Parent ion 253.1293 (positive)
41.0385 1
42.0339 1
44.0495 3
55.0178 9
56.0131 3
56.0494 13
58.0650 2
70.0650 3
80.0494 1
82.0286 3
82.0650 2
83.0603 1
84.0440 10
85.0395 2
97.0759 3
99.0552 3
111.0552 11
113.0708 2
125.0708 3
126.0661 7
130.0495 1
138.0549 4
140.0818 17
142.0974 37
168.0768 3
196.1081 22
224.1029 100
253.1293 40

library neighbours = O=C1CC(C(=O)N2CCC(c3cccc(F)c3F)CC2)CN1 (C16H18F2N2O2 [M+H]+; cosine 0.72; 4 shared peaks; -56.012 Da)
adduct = [M+H]+
candidate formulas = C9H18F2N4S (0.0 ppm), C11H16N4O3 (-0.9 ppm), C11H24O2S2 (+1.0 ppm), C6H17ClN8O (+2.5 ppm), C10H20O7 (+4.4 ppm)
formula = C11H16N4O3
fragments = 224.1029 C10H14N3O3+; 196.1081 C9H14N3O2+; 142.0974 C6H12N3O+
smiles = O=C1CC(C(=O)N2CCN3C(=O)NCC3C2)CN1
instrument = Orbitrap ID-X, MSn scans merged into one pseudo-MS2
collision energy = NCE 20/30/40/60 merged
